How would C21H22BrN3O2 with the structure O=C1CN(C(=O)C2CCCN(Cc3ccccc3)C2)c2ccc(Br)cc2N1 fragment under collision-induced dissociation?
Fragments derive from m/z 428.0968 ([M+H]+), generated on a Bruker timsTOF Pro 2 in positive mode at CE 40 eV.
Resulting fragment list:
+++ (> 30 %) at m/z 91.055 [C7H7+], 174.129 [C12H16N+], 202.123 [C13H16NO+].
++ (5–30 %) at m/z 110.061 [C6H8NO+], 428.097 [C21H23BrN3O2+].
+ (≤ 5 %) at m/z 134.097 [C9H12N+], 224.966 [C8H6BrN2O+], 336.033 [C14H15BrN3O2+].
CCS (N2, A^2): 196.5
